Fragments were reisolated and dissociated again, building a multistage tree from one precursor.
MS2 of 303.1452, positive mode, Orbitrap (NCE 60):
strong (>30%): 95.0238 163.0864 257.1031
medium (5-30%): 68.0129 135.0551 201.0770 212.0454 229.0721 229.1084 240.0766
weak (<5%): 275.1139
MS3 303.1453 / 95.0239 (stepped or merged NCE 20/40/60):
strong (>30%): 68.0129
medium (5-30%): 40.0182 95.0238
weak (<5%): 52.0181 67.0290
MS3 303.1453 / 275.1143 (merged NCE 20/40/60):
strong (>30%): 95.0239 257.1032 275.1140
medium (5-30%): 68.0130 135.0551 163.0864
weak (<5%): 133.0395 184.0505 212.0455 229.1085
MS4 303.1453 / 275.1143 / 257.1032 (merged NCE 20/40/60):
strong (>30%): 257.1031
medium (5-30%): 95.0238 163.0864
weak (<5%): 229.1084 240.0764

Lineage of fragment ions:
C15H19N4O3+, minus C2H4 gives C13H15N4O3+, minus H2O gives C13H13N4O2+
{"adduct": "[M+H]+", "formula": "C15H18N4O3", "smiles": "CCOC(=O)c1cnc(Nc2ccc(OCC)cc2)nc1N"}
